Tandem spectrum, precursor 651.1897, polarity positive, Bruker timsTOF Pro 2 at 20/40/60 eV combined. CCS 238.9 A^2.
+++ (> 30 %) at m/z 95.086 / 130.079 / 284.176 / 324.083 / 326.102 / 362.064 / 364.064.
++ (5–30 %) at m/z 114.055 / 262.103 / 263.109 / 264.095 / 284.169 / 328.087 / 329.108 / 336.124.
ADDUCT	[2M+H]+
FORMULA	C16H20ClNO2S
FRAGMENTS	95.086 C7H11+
SMILES	CS(=O)Cc1cc(NC(=O)CC2=CCCCC2)ccc1Cl
